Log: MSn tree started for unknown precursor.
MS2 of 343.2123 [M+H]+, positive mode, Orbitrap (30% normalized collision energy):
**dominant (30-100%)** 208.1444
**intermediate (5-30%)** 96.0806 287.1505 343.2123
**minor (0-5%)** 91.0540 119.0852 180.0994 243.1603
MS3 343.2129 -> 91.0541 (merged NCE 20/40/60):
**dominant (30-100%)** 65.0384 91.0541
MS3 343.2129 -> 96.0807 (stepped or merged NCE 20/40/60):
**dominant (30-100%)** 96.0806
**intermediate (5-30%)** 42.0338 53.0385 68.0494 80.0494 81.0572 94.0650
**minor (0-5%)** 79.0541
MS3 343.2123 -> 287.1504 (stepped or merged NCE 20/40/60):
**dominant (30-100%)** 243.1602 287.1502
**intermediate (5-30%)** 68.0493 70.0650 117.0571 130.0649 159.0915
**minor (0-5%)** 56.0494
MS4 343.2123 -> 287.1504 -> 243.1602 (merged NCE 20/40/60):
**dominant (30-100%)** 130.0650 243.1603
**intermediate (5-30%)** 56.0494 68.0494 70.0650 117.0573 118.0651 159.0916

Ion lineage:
C19H27N4O2+ -(C12H20N4O2)-> C7H7+
C19H27N4O2+ -(C13H17N3O2)-> C6H10N+
C19H27N4O2+ -(C4H8)-> C15H19N4O2+ -(CO2)-> C14H19N4+
{"formula": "C19H26N4O2", "smiles": "c1ccccc1CNC(=O)CN1CCC(c2nnc(C(C)C)o2)CC1"}
